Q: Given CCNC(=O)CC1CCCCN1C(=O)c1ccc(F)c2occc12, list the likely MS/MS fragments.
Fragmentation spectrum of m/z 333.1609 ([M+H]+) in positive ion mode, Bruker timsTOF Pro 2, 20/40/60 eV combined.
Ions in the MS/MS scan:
84.0816 = 5%, 107.0294 = 8%,
135.0244 = 23%, 163.0197 = 100%,
246.0934 = 27%, 288.1038 = 43%
